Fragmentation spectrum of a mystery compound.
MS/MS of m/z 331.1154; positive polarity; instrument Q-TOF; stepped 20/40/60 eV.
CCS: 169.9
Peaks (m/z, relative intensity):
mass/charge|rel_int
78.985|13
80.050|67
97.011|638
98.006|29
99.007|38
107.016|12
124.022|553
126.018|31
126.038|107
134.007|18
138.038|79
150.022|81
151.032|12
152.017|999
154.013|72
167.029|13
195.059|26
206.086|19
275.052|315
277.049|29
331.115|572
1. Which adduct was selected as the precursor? [M+H]+
2. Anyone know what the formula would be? C14H22N2O3S2
3. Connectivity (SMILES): CC(C)(C)N(CCS(C)(=O)=O)C(=O)c1scnc1C1CC1
4. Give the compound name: N-tert-butyl-4-cyclopropyl-N-(2-methanesulfonylethyl)-1,3-thiazole-5-carboxamide
